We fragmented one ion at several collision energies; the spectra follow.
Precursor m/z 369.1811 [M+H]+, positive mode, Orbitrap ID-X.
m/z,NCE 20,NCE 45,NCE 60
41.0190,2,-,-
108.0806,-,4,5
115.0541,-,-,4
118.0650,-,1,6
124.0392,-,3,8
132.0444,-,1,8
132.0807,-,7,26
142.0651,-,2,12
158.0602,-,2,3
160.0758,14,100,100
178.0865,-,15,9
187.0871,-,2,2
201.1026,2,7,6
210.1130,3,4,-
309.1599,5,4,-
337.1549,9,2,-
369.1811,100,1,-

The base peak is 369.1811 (C21H25N2O4+) when the collision energy is low and 160.0758 (C10H10NO+) when it is high.
- Which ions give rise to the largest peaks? 178.0865 C10H12NO2+; 160.0758 C10H10NO+; 142.0651 C10H8N+; 132.0807 C9H10N+
- Predicted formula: C21H24N2O4
- Canonical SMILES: COC(=O)C1=COC(C)C2CN3CCC4(C(=O)Nc5ccccc54)C3CC12
- Name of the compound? Mitraphylline
- What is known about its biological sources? Uncaria tomentosa, Mitragyna speciosa and 28 more
